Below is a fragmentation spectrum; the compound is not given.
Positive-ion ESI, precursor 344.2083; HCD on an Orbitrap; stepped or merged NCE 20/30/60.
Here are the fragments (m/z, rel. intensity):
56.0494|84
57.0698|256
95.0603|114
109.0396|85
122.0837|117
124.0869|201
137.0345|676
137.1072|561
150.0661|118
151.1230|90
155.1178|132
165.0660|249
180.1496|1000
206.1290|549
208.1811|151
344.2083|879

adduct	[M+H]+
diagnostic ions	57.0698 = butyl cation
formula	C18H25N5O2
groups	urea, pyridine, pyrazole
smiles	CCOc1ncccc1NC(=O)N1CCn2nc(C(C)(C)C)cc2C1
